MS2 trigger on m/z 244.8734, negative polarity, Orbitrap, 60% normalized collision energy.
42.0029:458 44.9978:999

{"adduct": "[M-H]-", "formula": "C6H2Cl4O2", "precursor_ion": "C6HCl4O2-", "class": "Benzenoids > Phenols > Benzenediols", "groups": "phenol, benzene ring, aryl chloride", "smiles": "Oc1c(O)c(Cl)c(Cl)c(Cl)c1Cl", "name": "Tetrachlorocatechol"}
